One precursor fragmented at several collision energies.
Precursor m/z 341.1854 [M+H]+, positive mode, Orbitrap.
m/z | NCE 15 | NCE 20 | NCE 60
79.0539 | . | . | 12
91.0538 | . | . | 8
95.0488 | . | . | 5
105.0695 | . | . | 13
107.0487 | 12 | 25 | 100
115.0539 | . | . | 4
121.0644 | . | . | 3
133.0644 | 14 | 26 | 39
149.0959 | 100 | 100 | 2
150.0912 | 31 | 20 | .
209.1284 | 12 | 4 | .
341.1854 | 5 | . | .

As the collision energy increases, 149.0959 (C10H13O+) gives way to 107.0487 (C7H7O+) as the dominant ion.
Deduce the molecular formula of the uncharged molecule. C20H24N2O3. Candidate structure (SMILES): CC(C)Oc1ccccc1CNC(=O)NC1c2ccccc2CC1O.
